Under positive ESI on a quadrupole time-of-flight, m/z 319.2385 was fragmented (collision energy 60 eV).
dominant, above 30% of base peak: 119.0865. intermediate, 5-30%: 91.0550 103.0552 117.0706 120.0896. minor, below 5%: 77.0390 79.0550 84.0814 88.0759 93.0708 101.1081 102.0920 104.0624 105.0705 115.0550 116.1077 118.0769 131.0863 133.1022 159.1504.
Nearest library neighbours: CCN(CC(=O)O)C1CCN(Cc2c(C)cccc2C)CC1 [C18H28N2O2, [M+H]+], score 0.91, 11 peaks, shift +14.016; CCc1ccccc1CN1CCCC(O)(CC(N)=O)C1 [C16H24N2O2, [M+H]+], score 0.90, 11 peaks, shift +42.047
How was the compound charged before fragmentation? [M+H]+
What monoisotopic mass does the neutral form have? 318.2307
Molecular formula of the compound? C19H30N2O2
Inferred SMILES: Cc1ccc(CCC(=O)N2CCCN(C(C)CO)CC2)c(C)c1
